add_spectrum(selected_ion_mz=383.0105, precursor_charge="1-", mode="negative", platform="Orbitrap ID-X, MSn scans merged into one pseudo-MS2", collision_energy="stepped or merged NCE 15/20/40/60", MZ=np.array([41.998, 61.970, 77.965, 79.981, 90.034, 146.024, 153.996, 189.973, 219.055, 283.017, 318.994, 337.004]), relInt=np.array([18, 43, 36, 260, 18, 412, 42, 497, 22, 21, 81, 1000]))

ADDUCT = [M+HCOO]-
CANDIDATE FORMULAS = C14H11ClN2O4S (-1.5 ppm), C15H12ClFN2S2 (+2.5 ppm), C14H14Cl2F2OS (+3.7 ppm), C10H12FN2O6PS (-4.4 ppm); 67 CHNOPSFCl formulas within 5 ppm
FORMULA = C14H11ClN2O4S
PRECURSOR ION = C15H12ClN2O6S-
FRAGMENTS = 337.004 C14H10ClN2O4S-; 318.994 C14H8ClN2O3S-; 189.973 C6H5ClNO2S-; 146.024 C8H4NO2-; 79.981 H2NO2S-; 77.965 NO2S-; 61.970 NOS-
NEUTRAL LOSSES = CH2O2 (formic acid from the adduct) to 337.004
CLASS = Isoindolines
SMILES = NS(=O)(=O)c1cc(C2(O)NC(=O)c3ccccc32)ccc1Cl
NAME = chlorthalidone
